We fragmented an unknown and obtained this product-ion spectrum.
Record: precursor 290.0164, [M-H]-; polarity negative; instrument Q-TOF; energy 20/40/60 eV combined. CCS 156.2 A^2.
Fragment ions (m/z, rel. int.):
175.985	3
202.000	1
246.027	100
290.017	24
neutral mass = 291.0235
precursor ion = C10H12NO5S2-
fragments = 246.027 C9H12NO3S2-
neutral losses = CO2 (carbon dioxide) to 246.027
formula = C10H13NO5S2
rdbe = 5
groups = carboxylic acid, sulfonamide, morpholine, thiophene
smiles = Cc1csc(S(=O)(=O)N2CCOC(C(=O)O)C2)c1
